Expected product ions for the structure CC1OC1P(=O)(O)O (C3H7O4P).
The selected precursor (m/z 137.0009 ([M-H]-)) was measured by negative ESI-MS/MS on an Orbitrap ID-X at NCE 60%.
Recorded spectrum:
62.964(391) 78.958(999) 80.974(46)
